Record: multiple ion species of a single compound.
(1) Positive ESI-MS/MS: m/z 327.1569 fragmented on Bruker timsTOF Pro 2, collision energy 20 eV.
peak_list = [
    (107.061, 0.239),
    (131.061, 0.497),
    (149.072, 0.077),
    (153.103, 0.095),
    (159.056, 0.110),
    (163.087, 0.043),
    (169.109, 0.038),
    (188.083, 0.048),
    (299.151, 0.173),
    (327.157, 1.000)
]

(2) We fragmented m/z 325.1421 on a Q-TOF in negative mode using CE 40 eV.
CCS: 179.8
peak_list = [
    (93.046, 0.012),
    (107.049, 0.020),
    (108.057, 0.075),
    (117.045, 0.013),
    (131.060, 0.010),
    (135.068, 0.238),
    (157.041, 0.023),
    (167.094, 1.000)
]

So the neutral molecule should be 326.1496 from 327.1569 as [M+H]+; 326.1494 from 325.1421 as [M-H]-.
Formula: C16H18N6O2
Fragments: from the [M+H]+ precursor, 188.083 C10H10N3O+; 169.109 C7H13N4O+; 159.056 C9H7N2O+; 131.061 C8H7N2+; 107.061 C6H7N2+
Smiles: COC1CN(C(=O)Cn2cc3ccccc3n2)CC1c1c[nH]nn1
